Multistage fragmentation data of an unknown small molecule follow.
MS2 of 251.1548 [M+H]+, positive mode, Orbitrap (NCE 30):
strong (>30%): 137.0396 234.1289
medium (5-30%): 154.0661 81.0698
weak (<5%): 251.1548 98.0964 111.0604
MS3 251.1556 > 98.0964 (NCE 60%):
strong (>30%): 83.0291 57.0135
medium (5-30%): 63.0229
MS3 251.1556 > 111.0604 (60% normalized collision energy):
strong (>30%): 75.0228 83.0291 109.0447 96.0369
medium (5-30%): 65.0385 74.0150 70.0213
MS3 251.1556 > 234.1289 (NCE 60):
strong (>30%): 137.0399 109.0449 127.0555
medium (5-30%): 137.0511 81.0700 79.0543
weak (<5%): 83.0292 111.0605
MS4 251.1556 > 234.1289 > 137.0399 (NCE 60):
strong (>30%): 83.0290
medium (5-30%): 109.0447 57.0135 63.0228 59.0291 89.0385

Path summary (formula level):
C14H20FN2O+ -(C8H8FNO)-> C6H12N+
C14H20FN2O+ -(C7H12N2O)-> C7H8F+
C14H20FN2O+ -(H3N)-> C14H17FNO+ -(C6H11N)-> C8H6FO+
Q: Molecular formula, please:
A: C14H19FN2O
Q: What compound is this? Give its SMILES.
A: C1CCC(NC(=O)c2cc(C)cc(F)c2)C1CN
